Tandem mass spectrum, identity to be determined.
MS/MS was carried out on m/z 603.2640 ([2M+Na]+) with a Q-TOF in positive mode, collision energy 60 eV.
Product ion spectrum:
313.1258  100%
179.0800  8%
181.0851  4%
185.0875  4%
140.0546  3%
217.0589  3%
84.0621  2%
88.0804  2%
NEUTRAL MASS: 290.1379
FORMULA: C14H18N4O3
RDBE: 8
SMILES: Cc1cc(CNC(=O)c2n[nH]c3c2CC(C)OC3C)on1
